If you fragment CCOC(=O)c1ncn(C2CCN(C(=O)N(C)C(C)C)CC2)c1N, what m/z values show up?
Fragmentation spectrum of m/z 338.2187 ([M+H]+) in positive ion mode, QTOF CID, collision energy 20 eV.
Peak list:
100.0763	15	C5H10NO+
110.0609	6	C6H8NO+
183.1501	33	C10H19N2O+
292.1779	100	C14H22N5O2+
338.2197	57	C16H28N5O3+
Collision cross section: 184.7
